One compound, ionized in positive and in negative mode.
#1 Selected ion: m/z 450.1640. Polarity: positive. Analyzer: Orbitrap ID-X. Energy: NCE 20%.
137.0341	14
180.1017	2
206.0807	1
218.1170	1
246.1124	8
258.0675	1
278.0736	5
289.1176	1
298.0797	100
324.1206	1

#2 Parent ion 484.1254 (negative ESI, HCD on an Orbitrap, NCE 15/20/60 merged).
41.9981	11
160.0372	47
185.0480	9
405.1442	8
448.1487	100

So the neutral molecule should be 449.1567 from 450.1640 as [M+H]+, 449.1560 from 484.1254 as [M+Cl]-.
1. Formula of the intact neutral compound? C22H22F3N3O4
2. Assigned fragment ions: from the [M+H]+ precursor, 298.0797 C13H11F3N3O2+; 278.0736 C13H10F2N3O2+; 246.1124 C14H16NO3+; 137.0341 C6H5N2O2+
3. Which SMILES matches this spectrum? COCCOc1ccc(C2NC(=O)NC(C)=C2C(=O)Nc2ccccc2C(F)(F)F)cc1
